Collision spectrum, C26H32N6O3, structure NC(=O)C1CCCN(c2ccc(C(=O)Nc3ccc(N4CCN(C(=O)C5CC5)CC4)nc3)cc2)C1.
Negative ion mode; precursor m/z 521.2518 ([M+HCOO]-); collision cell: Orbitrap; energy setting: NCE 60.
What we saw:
m/z       Intensity
-------------------
41.9980   0.35
44.9977   0.19
92.0500   0.09
98.0605   0.17
110.0605  0.13
112.0762  0.28
160.0509  0.38
203.0933  0.07
245.1403  0.27
319.1562  0.18
321.1714  0.13
362.1621  0.25
364.1779  0.17
376.1779  1.00
432.2405  0.35
475.2470  0.31
